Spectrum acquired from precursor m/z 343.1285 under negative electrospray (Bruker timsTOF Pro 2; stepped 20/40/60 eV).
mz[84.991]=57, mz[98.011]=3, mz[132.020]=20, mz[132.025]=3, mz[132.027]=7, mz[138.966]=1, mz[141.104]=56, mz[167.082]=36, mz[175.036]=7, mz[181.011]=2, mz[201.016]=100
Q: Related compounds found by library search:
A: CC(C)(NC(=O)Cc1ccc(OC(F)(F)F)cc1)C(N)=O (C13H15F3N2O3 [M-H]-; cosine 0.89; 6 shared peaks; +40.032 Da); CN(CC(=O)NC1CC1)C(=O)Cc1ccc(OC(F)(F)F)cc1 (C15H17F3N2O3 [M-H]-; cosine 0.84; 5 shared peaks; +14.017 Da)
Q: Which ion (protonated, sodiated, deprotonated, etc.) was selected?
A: [M-H]-
Q: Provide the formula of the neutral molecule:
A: C16H19F3N2O3
Q: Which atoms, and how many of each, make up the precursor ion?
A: C16H18F3N2O3-
Q: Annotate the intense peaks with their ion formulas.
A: 167.082 C8H11N2O2-; 141.104 C7H13N2O-; 132.020 C6H3F3-; 98.011 C3H2N2O2-; 84.991 CF3O-
Q: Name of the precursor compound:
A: N-(carbamoylmethyl)-N-cyclopentyl-2-[4-(trifluoromethoxy)phenyl]acetamide
Q: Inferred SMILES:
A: NC(=O)CN(C(=O)Cc1ccc(OC(F)(F)F)cc1)C1CCCC1
